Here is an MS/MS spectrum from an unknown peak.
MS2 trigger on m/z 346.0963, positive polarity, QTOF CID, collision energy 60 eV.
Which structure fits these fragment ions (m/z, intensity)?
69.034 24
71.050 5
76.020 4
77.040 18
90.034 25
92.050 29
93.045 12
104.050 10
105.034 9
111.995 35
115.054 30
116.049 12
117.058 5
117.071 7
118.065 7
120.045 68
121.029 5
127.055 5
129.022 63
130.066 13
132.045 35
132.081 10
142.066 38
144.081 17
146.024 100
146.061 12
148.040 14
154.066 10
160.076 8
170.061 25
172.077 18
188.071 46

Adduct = [M+H]+
Precursor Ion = C17H17ClN3O3+
Fragments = 146.024 C8H4NO2+, 129.022 C5H6ClN2+, 120.045 C7H6NO+
Formula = C17H16ClN3O3
Rdbe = 11
Groups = amide; benzene ring; pyridine; aryl chloride
Smiles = O=C(Nc1ccc(Cl)cn1)c1ccccc1NC(=O)C1CCOC1
